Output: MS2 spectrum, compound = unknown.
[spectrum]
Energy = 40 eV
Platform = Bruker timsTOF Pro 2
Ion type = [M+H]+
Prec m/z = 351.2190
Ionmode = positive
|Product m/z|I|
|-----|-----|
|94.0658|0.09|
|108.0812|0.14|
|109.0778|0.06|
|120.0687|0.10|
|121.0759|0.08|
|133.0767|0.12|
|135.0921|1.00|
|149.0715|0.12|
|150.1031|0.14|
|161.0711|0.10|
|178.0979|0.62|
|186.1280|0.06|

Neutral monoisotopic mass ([M+H]+): 351.2190 - 1.0073 = 350.2117 Da
Formula: C21H26N4O, +3.0 ppm, RDBE 11 (one of 27 candidates at 10 ppm).
Can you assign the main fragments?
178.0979 C9H12N3O+, loss of C12H15N
161.0711 C9H9N2O+, loss of C12H18N2
150.1031 C8H12N3+, loss of C13H15NO
149.0715 C8H9N2O+, loss of C13H18N2
135.0921 C8H11N2+, loss of C13H16N2O
133.0767 C8H9N2+, loss of C13H18N2O
120.0687 C7H8N2+, loss of C14H19N2O
108.0812 C7H10N+, loss of C14H17N3O
94.0658 C6H8N+, loss of C15H19N3O
Possible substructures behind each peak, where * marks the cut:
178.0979 *C(=O)C1CNCC1c1cn(C)cn1
150.1031 *C1CNCC1c1cn(C)cn1
Formula C21H26N4O - structure O=C(C1CNCC1c1cn(C)cn1)N1CC2(CCCC2)c2ccccc21.
